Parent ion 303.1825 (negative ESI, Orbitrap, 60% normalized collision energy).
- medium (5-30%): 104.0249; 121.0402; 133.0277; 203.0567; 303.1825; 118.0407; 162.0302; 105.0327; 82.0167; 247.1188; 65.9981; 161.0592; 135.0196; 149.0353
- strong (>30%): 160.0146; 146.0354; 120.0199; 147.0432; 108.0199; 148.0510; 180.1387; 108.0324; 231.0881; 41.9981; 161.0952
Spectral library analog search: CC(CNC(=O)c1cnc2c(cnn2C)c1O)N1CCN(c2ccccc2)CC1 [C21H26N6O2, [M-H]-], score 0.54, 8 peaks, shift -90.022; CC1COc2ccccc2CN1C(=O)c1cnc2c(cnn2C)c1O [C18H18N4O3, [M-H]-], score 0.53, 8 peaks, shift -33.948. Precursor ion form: [M-H]-. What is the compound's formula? C16H24N4O2. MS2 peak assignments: 231.0881 C11H11N4O2-, 160.0146 C7H2N3O2-, 148.0510 C7H6N3O-, 147.0432 C7H5N3O-, 146.0354 C7H4N3O-, 133.0277 C6H3N3O-, 104.0249 C5H2N3-, 41.9981 CNO-. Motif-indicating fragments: 41.9981 = cyanate. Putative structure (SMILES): Cc1nn2cc[nH]c(=O)c2c1C(=O)N(CC(C)C)CC(C)C.
